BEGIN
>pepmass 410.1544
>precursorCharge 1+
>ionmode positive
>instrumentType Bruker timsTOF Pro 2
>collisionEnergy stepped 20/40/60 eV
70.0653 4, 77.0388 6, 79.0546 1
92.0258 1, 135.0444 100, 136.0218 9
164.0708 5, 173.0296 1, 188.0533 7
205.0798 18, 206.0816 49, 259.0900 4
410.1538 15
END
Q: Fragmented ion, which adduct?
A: [M+H]+
Q: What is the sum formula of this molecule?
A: C22H23N3O3S
Q: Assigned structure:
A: COc1ccccc1C(=O)NCCC(=O)N1CCCC1c1nc2ccccc2s1
Q: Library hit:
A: N-{3-[2-(1,3-benzothiazol-2-yl)pyrrolidin-1-yl]-3-oxopropyl}-2-methoxybenzamide
